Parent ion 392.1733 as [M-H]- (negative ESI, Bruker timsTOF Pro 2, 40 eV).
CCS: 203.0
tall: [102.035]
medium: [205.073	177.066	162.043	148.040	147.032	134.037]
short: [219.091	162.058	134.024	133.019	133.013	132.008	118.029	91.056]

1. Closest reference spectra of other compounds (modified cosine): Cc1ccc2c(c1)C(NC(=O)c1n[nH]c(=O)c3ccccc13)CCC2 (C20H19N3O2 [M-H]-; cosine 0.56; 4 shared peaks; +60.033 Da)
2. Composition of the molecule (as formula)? C21H23N5O3
3. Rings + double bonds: 13
4. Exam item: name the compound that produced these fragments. 2-[5-(3,4-dimethoxyphenyl)-2H-1,2,3,4-tetrazol-2-yl]-N-(1,2,3,4-tetrahydronaphthalen-1-yl)acetamide
5. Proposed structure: COc1ccc(-c2nnn(CC(=O)NC3CCCc4ccccc43)n2)cc1OC
